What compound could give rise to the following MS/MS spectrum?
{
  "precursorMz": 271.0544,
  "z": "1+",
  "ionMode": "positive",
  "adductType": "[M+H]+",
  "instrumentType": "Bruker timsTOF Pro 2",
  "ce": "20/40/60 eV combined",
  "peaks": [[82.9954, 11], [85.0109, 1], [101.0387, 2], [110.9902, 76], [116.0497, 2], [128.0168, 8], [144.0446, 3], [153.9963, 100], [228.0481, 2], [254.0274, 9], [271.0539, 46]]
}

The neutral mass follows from [M+H]+ as 271.0544 - 1.0073 = 270.0471 Da.
How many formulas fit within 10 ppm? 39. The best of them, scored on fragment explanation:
C6H12ClFN6OS +2.0 ppm, 100%
C14H10N2O2S +3.1 ppm, 100%
C11H14N2O2S2 -9.4 ppm, 95%
Equal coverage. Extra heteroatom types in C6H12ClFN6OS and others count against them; C14H10N2O2S stands (+3.1 ppm, RDBE 11).
Working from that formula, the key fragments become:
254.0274 C14H8NO2S+, loss of ammonia (H3N)
153.9963 C6H4NO2S+, loss of C8H7N
144.0446 C9H6NO+, loss of C5H5NOS
128.0168 C5H6NOS+, loss of C9H5NO
110.9902 C5H3OS+, loss of C9H8N2O
82.9954 C4H3S+, loss of C10H8N2O2
The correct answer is N2-(3-ethynylphenyl)thiophene-2,5-dicarboxamide, C14H10N2O2S, SMILES O=C(N)c1ccc(C(=O)Nc2cccc(C#C)c2)s1.
